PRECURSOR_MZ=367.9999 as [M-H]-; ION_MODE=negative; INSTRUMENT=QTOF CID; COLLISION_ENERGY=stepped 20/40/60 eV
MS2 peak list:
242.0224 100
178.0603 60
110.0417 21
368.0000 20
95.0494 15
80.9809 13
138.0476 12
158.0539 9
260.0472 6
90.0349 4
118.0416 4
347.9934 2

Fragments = 178.0603 C6H7F3N3-; 138.0476 C6H5FN3-; 80.9809 C4HS-
Formula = C11H10F3N3O4S2
Groups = carboxylic acid; aniline nitrogen; sulfonamide; thiophene; pyrazole; trifluoromethyl
Smiles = c1(S(=O)(=O)Nc2cc(C)n(CC(F)(F)F)n2)cc(C(=O)O)cs1
